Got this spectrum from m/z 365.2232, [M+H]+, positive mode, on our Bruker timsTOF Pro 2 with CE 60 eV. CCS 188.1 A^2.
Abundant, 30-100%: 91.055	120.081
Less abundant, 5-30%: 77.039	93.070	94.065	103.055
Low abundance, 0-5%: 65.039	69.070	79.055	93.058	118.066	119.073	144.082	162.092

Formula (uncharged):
C23H28N2O2
Canonical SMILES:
C(=O)(C1CCCC1)N(Cc1ccccc1)C(C)c1cccc(NC(C)=O)c1
Which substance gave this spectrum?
N-benzyl-N-[1-(3-acetamidophenyl)ethyl]cyclopentanecarboxamide
